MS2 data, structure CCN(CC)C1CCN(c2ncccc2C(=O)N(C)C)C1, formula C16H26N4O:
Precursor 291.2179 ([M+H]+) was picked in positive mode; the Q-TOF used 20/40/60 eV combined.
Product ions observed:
Major (over 30%): 291.219 [C16H27N4O+]
Moderate (5 to 30%): 173.072 [C10H9N2O+] / 263.187 [C14H23N4O+] / 218.130 [C12H16N3O+] / 246.161 [C14H20N3O+] / 155.061 [C10H7N2+] / 147.056 [C8H7N2O+] / 112.113 [C7H14N+] / 178.098 [C9H12N3O+] / 134.049 [C7H6N2O+] / 133.040 [C7H5N2O+] / 86.097 [C5H12N+] / 106.030 [C6H4NO+] / 78.035 [C5H4N+] / 145.040 [C8H5N2O+]
